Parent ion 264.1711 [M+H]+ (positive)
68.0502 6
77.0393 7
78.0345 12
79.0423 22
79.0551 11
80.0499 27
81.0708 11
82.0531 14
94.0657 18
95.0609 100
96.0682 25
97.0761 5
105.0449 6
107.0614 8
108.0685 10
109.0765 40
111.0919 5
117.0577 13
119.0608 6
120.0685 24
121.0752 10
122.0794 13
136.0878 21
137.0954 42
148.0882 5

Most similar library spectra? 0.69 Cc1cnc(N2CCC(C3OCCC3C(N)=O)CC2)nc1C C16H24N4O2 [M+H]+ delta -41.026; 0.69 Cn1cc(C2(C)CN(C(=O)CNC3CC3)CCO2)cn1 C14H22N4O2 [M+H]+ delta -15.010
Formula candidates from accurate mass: C14H21N3O2 (+1.7 ppm), C11H22FN3O3 (-2.6 ppm), C12H26NO3P (-4.6 ppm), C13H26ClNO2 (-5.3 ppm), C7H18FN9O (+7.6 ppm); 7 CHNOPSFCl formulas within 10 ppm
Which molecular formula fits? C14H21N3O2
Write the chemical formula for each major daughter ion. 136.0878 C7H10N3+, 120.0685 C7H8N2+, 109.0765 C6H9N2+, 95.0609 C5H7N2+, 94.0657 C6H8N+, 80.0499 C5H6N+, 79.0423 C5H5N+, 78.0345 C5H4N+
What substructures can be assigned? amide, alcohol, pyrimidine
Can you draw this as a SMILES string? Cc1cc(CNC(=O)C(C)(O)C2CCC2)nc(C)n1
Which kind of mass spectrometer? Bruker timsTOF Pro 2
CE: 60 eV
Collision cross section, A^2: 166.8
